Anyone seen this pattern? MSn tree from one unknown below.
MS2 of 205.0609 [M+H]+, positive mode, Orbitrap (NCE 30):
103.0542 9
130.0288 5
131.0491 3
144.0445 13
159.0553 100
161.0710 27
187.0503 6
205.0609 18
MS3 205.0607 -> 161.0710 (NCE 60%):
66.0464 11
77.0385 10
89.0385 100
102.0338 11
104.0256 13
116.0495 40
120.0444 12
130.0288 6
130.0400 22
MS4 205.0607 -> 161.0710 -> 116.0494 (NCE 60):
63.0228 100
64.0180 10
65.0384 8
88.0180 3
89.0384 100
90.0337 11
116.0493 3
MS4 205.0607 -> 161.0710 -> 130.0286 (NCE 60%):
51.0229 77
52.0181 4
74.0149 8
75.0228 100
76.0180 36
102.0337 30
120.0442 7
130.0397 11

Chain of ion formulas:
C10H9N2O3+ -(CO2)-> C9H9N2O+ -(CH3NO)-> C8H6N+
C10H9N2O3+ -(CO2)-> C9H9N2O+ -(CH5N)-> C8H4NO+
- Determine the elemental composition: C10H8N2O3
- Structure, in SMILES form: c12ccccc1c(=O)[nH]nc2CC(=O)O
